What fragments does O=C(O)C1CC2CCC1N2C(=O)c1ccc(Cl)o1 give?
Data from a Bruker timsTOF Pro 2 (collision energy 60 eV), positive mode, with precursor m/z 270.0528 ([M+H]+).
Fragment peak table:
strong (>30%): 72.985 [C3H2Cl+] 128.975 [C5H2ClO2+]
medium (5-30%): 77.039 [C6H5+] 100.979 [C4H2ClO+]
weak (<5%): 79.055 [C6H7+]
CCS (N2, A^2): 153.0
